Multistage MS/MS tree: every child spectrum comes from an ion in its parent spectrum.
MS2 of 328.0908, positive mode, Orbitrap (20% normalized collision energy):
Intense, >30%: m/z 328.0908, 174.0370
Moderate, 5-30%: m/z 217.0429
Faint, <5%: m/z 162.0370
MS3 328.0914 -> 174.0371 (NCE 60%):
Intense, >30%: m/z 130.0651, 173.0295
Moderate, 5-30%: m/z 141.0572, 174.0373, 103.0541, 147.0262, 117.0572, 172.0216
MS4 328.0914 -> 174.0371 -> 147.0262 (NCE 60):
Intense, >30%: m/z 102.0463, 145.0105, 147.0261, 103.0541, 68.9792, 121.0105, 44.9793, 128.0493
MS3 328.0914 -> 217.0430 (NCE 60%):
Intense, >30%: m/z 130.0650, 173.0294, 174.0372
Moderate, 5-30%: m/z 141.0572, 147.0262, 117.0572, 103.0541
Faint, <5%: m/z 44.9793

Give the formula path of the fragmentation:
C17H15FN3OS+ -(C7H7FN2O)-> C10H8NS+ -(CHN)-> C9H7S+
C17H15FN3OS+ -(C6H6FN)-> C11H9N2OS+
{"adduct": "[M+H]+", "formula": "C17H14FN3OS", "smiles": "O=C(NCc1cccnc1-c1cccs1)Nc1ccccc1F"}
